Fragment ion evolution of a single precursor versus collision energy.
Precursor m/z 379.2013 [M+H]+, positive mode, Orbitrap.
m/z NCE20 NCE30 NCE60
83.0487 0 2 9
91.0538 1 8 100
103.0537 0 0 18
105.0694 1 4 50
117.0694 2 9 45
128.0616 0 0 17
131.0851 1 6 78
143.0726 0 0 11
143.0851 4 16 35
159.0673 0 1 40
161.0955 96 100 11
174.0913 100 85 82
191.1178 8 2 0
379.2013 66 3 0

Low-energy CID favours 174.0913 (C11H12NO+), whereas high-energy CID favours 91.0538 (C7H7+).
Q: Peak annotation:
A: 174.0913 C11H12NO+; 161.0955 C11H13O+; 159.0673 C10H9NO+; 143.0851 C11H11+; 143.0726 C10H9N+; 131.0851 C10H11+; 128.0616 C10H8+; 117.0694 C9H9+
Q: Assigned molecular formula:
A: C23H26N2O3
Q: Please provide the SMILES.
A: COc1ccc2[nH]cc(CCNC(=O)C3(c4ccccc4)CCOCC3)c2c1
